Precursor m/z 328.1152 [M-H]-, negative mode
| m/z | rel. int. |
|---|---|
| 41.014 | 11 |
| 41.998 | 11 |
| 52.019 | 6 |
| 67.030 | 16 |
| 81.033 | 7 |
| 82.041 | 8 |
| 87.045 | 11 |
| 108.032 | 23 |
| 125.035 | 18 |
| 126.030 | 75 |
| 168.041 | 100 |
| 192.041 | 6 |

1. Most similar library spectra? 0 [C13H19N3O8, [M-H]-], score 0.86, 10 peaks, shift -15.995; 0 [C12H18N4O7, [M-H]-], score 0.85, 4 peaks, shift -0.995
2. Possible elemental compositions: C13H19N3O7 (+0.5 ppm), C12H17F2N7S (-2.9 ppm), C14H17F6NO (+3.2 ppm), C14H20F5NS (-3.6 ppm), C14H20FN3O3S (+4.7 ppm); 25 CHNOPSFCl formulas within 5 ppm
3. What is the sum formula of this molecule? C13H19N3O7
4. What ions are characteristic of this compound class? 41.998 = cyanate
5. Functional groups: ester; alcohol; pyrimidine
6. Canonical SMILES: n1(C2OC(COC(=O)C(C)C)C(O)C2O)ccc(NO)nc1=O
7. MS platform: Orbitrap ID-X
8. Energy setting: NCE 30
